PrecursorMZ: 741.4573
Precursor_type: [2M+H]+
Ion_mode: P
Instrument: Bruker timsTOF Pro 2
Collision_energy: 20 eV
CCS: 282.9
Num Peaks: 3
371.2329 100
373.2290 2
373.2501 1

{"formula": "C22H30N2O3", "fragments": "371.2329 C22H31N2O3+"}
